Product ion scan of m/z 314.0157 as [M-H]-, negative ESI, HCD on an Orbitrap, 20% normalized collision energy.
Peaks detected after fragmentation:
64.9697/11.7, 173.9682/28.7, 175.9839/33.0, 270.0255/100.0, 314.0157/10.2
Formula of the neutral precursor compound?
C12H13NO5S2
Inferred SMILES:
Cc1oc(C)c(S(=O)(=O)NCc2ccsc2)c1C(=O)O
